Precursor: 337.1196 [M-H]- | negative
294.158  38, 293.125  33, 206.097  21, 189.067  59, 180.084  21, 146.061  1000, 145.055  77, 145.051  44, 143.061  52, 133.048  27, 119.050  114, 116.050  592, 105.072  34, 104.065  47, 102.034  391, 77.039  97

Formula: C19H18N2O4. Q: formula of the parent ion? C19H17N2O4-. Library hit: 4-(5-oxo-7-phenyl-1,4-diazepane-1-carbonyl)benzoic acid. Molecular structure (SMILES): O=C1CC(c2ccccc2)N(C(=O)c2ccc(C(=O)O)cc2)CCN1. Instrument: Bruker timsTOF Pro 2. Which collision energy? 60 eV. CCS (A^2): 191.3.
